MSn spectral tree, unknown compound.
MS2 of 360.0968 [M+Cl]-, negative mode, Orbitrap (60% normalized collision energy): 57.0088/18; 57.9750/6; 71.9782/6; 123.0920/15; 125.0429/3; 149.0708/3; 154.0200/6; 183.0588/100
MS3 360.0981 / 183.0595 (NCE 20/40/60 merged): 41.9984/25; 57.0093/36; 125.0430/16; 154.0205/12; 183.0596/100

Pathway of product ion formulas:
C15H23ClN3OS2-, minus C7H12ClNS gives C8H11N2OS-
{"formula": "C15H23N3OS2", "smiles": "CCc1c(C(=O)NNC(=S)NC2CCCCC2)csc1C"}
